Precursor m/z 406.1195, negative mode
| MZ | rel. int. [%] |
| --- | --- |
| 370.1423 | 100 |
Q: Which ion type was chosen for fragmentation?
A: [M+Cl]-
Q: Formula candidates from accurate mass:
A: C18H26ClNO5 (+0.4 ppm), C13H27Cl2N5O3 (+2.7 ppm), C19H22ClN5O (-3.2 ppm); 40 CHNOPSFCl formulas within 5 ppm
Q: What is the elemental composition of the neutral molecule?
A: C19H22ClN5O
Q: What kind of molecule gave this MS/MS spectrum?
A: Benzenoids > Phenol ethers
Q: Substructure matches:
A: nitrile, guanidine, benzene ring, pyridine, aryl chloride
Q: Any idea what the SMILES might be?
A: C(CCCCCOc1ccc(Cl)cc1)N=C(NC#N)Nc1ccncc1
Q: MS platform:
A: Orbitrap ID-X
Q: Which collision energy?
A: 15% (normalized)
